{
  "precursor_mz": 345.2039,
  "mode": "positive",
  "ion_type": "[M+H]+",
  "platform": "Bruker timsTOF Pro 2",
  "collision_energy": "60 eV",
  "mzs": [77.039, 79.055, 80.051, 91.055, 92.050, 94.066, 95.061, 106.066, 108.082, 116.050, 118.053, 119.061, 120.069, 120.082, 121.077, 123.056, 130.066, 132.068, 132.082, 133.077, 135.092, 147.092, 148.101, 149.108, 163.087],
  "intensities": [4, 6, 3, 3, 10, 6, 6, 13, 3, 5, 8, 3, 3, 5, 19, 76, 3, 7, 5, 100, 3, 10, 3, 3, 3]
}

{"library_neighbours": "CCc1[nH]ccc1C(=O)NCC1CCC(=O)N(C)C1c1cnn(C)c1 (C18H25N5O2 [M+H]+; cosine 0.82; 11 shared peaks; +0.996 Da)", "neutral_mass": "344.1961", "formula": "C17H24N6O2", "smiles": "Cc1cc(C(=O)NCC2CCC(=O)N(C)C2c2cnn(C)c2)nn1C"}
